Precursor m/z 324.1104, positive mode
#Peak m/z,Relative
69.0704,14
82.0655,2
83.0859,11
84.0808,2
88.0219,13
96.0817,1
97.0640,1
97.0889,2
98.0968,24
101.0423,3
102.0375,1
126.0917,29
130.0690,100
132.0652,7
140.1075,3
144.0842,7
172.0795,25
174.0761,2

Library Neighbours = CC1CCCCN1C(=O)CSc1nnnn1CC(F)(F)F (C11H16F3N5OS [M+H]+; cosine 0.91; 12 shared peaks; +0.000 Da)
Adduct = [M+H]+
Formula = C11H16F3N5OS
Precursor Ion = C11H17F3N5OS+
Smiles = CC1CCN(C(=O)CSc2nnnn2CC(F)(F)F)CC1
Instrument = Bruker timsTOF Pro 2
Collision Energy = 40 eV
Ccs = 167.4
